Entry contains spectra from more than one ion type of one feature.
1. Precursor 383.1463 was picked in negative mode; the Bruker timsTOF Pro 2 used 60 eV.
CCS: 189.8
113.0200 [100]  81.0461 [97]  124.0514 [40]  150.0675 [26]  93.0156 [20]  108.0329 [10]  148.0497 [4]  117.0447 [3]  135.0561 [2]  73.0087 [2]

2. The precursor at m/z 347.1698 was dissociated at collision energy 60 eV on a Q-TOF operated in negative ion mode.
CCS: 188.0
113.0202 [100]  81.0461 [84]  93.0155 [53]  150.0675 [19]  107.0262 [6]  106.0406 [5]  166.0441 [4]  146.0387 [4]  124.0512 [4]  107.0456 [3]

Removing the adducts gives 348.1769 from 383.1463 as [M+Cl]-; 348.1771 from 347.1698 as [M-H]-.
1. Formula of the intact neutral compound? C18H22F2N4O
2. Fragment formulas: from the [M-H]- precursor, 150.0675 C7H8N3O-, 113.0202 C6H3F2-, 107.0262 C5H3N2O-, 106.0406 C5H4N3-, 81.0461 C4H5N2-
3. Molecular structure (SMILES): [nH]1cc(C(=O)NC2CCN(C(C)C)C2c2ccc(F)c(F)c2)nc1C
